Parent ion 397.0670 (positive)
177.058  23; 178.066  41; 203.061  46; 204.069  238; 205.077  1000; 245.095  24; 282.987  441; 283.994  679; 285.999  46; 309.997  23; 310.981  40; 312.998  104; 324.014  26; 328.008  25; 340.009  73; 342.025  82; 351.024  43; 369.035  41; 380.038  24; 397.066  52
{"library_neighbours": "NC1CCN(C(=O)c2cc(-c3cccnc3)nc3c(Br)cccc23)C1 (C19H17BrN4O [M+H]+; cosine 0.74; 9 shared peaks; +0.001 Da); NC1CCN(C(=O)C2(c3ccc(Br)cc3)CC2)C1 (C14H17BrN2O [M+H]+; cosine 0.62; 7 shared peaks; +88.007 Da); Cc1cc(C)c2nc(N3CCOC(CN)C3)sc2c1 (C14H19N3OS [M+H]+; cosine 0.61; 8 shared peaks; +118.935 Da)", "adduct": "[M+H]+", "formula": "C19H17BrN4O", "fragments": "283.994 C14H9BrN2+, 282.987 C14H8BrN2+, 205.077 C14H9N2+", "smiles": "NC1CCN(C(=O)c2cc(-c3ccncc3)nc3ccc(Br)cc23)C1", "name": "1-[6-bromo-2-(pyridin-4-yl)quinoline-4-carbonyl]pyrrolidin-3-amine", "instrument": "Bruker timsTOF Pro 2", "collision_energy": "60 eV", "ccs": "195.4"}
